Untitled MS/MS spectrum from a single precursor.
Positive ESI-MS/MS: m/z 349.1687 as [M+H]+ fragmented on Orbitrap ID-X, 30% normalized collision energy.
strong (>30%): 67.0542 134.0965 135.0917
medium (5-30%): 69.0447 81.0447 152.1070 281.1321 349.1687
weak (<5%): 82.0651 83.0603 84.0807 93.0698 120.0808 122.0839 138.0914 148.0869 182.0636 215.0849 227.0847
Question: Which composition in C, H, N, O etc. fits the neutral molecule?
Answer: C17H24N4O2S
Question: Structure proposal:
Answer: Cc1ccc(S(=O)(=O)NC2CC(Cn3cccn3)C2)cc1N(C)C
